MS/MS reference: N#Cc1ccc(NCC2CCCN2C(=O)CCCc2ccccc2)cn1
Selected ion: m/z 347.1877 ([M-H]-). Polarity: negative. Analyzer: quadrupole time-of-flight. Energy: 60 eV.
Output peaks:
30-100%: 103.030 118.040
5-30%: 201.115 132.056 91.030 117.045
0-5%: 142.040 199.099
CCS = 193.5
